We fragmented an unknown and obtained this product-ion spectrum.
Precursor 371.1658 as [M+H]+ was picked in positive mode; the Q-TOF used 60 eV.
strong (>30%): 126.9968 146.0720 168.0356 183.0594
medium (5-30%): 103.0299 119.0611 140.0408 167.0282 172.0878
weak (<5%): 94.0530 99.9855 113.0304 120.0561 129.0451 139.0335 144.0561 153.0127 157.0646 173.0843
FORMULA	C18H22N6OS
SMILES	CC(C)(C)c1cnc(NC(=O)N2CCN(c3ccc(C#N)cn3)CC2)s1
